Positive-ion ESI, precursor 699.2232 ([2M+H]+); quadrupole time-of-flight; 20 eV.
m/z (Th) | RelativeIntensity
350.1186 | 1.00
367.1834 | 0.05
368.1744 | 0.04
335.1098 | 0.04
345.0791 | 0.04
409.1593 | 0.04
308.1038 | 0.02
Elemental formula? C16H19N3O4S.
